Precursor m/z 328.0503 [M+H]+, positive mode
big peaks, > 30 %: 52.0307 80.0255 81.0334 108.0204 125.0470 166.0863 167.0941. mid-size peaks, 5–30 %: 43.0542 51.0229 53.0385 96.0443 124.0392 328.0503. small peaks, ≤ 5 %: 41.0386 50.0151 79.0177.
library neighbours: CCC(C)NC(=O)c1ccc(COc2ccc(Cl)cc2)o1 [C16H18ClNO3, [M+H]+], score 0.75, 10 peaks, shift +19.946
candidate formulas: C15H15Cl2NO3 (+0.4 ppm), C11H13ClF3N3OS (+3.1 ppm), C10H13F3N3O2PS (+3.7 ppm), C7H13ClF3N3O6 (-4.5 ppm); 43 CHNOPSFCl formulas within 5 ppm
formula: C15H15Cl2NO3
fragments: 167.0941 C9H13NO2+; 125.0470 C6H7NO2+; 52.0307 C4H4+
smiles: CC(C)NC(=O)c1ccc(COc2cc(Cl)ccc2Cl)o1
name: 5-[(2,5-dichlorophenoxy)methyl]-N-isopropyl-2-furamide
instrument: Orbitrap ID-X, MSn scans merged into one pseudo-MS2
collision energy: merged NCE 20/30/40/60
